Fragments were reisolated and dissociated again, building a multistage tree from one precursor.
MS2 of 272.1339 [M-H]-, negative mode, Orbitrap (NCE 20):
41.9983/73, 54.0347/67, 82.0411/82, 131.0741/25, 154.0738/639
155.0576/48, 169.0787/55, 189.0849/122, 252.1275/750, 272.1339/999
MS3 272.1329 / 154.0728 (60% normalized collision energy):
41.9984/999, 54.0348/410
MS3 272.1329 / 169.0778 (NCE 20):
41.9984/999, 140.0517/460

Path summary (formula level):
C11H16F2N5O-, minus C6H8F2 gives C5H8N5O-
C11H16F2N5O-, minus C3H6FN3 gives C8H10FN2O-
{"formula": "C11H17F2N5O", "smiles": "Cn1nncc1CNC(=O)NC1CCC(F)(F)CC1"}
